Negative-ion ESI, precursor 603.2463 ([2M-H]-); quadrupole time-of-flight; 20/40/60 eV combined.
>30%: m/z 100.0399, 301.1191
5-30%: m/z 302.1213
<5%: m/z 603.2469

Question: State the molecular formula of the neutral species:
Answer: C16H18N2O4
Question: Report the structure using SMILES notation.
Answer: O=C(Cc1ccc(N2CCCC2=O)cc1)NC1(C(=O)O)CC1
